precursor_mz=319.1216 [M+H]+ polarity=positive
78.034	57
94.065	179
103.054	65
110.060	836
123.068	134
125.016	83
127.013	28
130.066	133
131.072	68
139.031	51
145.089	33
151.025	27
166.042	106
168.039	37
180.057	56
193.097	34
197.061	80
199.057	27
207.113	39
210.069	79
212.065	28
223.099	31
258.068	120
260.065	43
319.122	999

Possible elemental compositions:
C9H21Cl2FN6O (+1.7 ppm), C17H19ClN2O2 (+2.6 ppm), C10H21F3N4S2 (-5.2 ppm); 58 CHNOPSFCl formulas within 10 ppm
Deduce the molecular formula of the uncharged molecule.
C17H19ClN2O2
What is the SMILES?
Cn1ccc(CN2CCOC(c3ccc(Cl)cc3)C2)cc1=O
Instrument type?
Bruker timsTOF Pro 2
Energy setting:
stepped 20/40/60 eV
CCS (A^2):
173.2
